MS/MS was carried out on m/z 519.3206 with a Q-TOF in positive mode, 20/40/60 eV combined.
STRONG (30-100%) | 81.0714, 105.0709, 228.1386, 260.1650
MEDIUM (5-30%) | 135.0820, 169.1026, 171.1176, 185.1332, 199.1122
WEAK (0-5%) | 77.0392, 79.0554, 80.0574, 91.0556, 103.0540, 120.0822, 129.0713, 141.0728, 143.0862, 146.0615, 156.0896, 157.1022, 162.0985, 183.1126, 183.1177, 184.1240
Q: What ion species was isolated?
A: [2M+H]+
Q: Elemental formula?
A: C16H21NO2
Q: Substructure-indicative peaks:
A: 91.0556 = benzyl/tropylium
Q: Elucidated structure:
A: COCc1cccc(CNC(=O)CC2C=CCC2)c1
